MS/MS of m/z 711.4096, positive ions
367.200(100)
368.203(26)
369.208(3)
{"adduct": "[2M+Na]+", "neutral_mass": "344.2100", "formula": "C20H28N2O3", "precursor_ion": "C40H56N4NaO6+", "fragments": "367.200 C20H28N2NaO3+", "instrument": "Bruker timsTOF Pro 2", "collision_energy": "20 eV", "ccs": "268.6"}
